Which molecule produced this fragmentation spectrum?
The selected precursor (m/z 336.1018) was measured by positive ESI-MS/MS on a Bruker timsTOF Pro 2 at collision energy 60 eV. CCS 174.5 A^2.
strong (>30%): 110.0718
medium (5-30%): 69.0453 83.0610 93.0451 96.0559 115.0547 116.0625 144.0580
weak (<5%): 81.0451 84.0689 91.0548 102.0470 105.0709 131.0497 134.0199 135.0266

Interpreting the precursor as [M+H]+ gives M = 336.1018 - 1.0073, i.e. 335.0945 Da.
For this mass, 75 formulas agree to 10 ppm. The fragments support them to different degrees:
C13H11F2N7O2 +0.9 ppm, 100%
C15H17N3O4S +1.6 ppm, 100%
C16H13N7S -2.4 ppm, 100%
C10H12F3N7O3 -2.5 ppm, 100%
Same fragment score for C15H17N3O4S and C16H13N7S; reported formula C15H17N3O4S (error +1.6 ppm, RDBE 9).
How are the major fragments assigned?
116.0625 C9H8+, loss of C6H10N3O4S
115.0547 C9H7+, loss of C6H11N3O4S
110.0718 C5H8N3+, loss of C10H10O4S
96.0559 C4H6N3+, loss of C11H12O4S
83.0610 C4H7N2+, loss of C11H11NO4S
Fragment-to-structure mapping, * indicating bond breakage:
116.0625 *c1cc(*)c2c(c1)CCC2
115.0547 *c1cc(*)c2c(c1)CCC2
110.0718 *N(C)c1cnn(C)c1
83.0610 *c1cnn(C)c1
Hence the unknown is CN(c1cnn(C)c1)S(=O)(=O)c1cc(C(=O)O)cc2c1CCC2, corresponding to C15H17N3O4S.
